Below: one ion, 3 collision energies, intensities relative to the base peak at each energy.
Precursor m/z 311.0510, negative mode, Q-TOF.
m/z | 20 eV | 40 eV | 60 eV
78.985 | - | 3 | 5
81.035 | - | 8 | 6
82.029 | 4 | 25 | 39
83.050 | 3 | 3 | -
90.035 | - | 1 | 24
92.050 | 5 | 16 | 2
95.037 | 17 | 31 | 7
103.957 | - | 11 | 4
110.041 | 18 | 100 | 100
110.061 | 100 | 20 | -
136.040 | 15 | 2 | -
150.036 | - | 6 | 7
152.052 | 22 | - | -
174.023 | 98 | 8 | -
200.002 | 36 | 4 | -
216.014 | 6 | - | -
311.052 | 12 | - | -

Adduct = [M-H]-
Fragments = 200.002 C7H6NO4S-; 174.023 C6H8NO3S-; 152.052 C8H7FNO-; 110.041 C6H5FN-; 103.957 C2O3S-; 95.037 C5H5NO-; 92.050 C6H6N-; 90.035 C6H4N-
Formula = C13H13FN2O4S
Name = N-(2-fluorophenyl)-2-[(5-methyl-1,2-oxazol-3-yl)methanesulfonyl]acetamide
Smiles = Cc1cc(CS(=O)(=O)CC(=O)Nc2ccccc2F)no1
